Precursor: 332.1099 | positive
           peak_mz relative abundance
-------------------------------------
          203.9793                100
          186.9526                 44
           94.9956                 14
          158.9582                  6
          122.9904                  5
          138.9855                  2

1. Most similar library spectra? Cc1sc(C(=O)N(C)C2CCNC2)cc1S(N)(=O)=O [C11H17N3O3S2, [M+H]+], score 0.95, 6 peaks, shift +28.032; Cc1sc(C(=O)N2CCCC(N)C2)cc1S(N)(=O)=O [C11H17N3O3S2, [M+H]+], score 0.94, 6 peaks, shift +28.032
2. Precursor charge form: [M+H]+
3. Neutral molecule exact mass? 331.1024
4. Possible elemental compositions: C13H21N3O3S2 (+0.6 ppm), C18H18FNO2S (-4.8 ppm), C9H21N3O8S (-7.0 ppm), C14H11F2N7O (+10.0 ppm); 64 CHNOPSFCl formulas within 10 ppm
5. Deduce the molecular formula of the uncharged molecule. C13H21N3O3S2
6. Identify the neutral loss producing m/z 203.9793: C7H16N2
7. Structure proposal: CNCC1CCN(C(=O)c2cc(S(N)(=O)=O)c(C)s2)CC1
8. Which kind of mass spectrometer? Bruker timsTOF Pro 2
9. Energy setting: 40 eV
10. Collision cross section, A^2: 194.6
